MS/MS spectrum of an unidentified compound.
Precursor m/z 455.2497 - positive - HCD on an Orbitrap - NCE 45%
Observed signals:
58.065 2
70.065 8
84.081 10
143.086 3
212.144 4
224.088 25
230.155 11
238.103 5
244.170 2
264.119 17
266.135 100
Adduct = [M+H]+
Formula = C30H31FN2O
Smiles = Fc1ccc(-n2cc(CCCCN3CCC4(CC3)OCc3ccccc34)c3ccccc32)cc1
Name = Siramesine
